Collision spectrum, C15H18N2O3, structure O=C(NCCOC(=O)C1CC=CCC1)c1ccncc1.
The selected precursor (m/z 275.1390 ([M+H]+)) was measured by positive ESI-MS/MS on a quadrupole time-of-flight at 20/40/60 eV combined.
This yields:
DOMINANT [>30%]: m/z 121.076 [C7H9N2+] 275.140 [C15H19N2O3+]
INTERMEDIATE [5-30%]: m/z 79.042 [C5H5N+] 81.070 [C6H9+] 94.065 [C6H8N+] 99.044 [C5H7O2+] 149.071 [C8H9N2O+] 167.082 [C8H11N2O2+]
CCS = 170.9
